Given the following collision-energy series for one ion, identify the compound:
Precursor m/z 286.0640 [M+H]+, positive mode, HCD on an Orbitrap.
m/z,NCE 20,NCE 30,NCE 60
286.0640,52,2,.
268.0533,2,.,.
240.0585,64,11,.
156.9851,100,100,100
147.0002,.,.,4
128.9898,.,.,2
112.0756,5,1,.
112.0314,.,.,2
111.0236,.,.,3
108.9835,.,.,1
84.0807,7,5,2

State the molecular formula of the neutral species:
C13H13ClFNO3
Which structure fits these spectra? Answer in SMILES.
CC1(C(=O)O)CCN(C(=O)c2ccc(Cl)cc2F)C1
Compound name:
1-(4-chloro-2-fluorobenzoyl)-3-methylpyrrolidine-3-carboxylic acid
